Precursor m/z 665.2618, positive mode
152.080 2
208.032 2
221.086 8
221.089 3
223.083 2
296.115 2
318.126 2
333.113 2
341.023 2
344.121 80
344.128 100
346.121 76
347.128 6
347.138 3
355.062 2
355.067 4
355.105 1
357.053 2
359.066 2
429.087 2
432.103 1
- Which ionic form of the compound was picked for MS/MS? [2M+Na]+
- Anyone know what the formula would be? C15H20ClN5O
- Title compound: 2-(4-chloro-3,5-dimethyl-1H-pyrazol-1-yl)-1-{2-[(1H-pyrazol-1-yl)methyl]pyrrolidin-1-yl}ethan-1-one
- Suggested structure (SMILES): Cc1nn(CC(=O)N2CCCC2Cn2cccn2)c(C)c1Cl
- Instrument: Bruker timsTOF Pro 2
- Energy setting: 40 eV
- CCS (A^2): 239.1
